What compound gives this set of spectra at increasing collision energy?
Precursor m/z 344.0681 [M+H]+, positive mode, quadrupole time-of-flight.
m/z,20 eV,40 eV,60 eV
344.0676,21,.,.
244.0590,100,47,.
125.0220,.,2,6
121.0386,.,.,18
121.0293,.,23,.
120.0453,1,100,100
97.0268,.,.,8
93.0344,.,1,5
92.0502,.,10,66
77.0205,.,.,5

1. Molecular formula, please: C14H12F3N3O2S
2. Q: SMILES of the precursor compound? O=C(CCC(F)(F)F)Nc1ccc(C(=O)Nc2nccs2)cc1
